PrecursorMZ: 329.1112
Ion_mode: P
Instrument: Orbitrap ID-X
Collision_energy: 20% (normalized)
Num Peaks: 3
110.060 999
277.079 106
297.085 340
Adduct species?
[M+H]+
Write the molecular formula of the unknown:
C15H15F3N2O3
Which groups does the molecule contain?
methoxy, urea, benzene ring, furan, trifluoromethyl
Compound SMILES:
c1cccc(C(F)(F)F)c1NC(=O)NCC(OC)c1ccco1
